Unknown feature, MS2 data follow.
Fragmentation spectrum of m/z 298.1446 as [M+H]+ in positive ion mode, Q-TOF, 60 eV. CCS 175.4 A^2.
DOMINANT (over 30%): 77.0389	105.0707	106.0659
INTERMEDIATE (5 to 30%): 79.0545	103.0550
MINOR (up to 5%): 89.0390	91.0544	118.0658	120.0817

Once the [M+H]+ adduct is accounted for, M = 298.1446 - 1.0073 = 297.1373 Da.
formula_candidates=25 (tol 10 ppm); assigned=C18H19NO3; error=+2.8 ppm; rdbe=10
Explained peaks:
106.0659 C7H8N+, loss of C11H12O3
105.0707 C8H9+, loss of C10H11NO3
103.0550 C8H7+, loss of C10H13NO3
79.0545 C6H7+, loss of C12H13NO3
77.0389 C6H5+, loss of C12H15NO3; phenyl
Rough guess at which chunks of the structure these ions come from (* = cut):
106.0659 *Cc1ccc(N*)cc1
105.0707 *Cc1cccc(C)c1
103.0550 *Cc1cccc(C)c1
Identified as Cc1cccc(CC(=O)Nc2ccc(CCC(=O)O)cc2)c1 (molecular formula C18H19NO3).
